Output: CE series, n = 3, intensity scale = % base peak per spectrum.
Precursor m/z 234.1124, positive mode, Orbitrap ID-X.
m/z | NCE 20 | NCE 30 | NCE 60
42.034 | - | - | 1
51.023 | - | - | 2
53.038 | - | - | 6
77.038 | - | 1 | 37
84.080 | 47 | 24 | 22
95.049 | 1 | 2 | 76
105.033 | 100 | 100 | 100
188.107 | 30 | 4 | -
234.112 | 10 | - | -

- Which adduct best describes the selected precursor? [M+H]+
- Which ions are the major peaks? 188.107 C12H14NO+, 105.033 C7H5O+, 95.049 C6H7O+, 84.080 C5H10N+, 77.038 C6H5+
- Formula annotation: C13H15NO3
- Structure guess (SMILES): CC1(C(=O)O)CCCN1C(=O)c1ccccc1
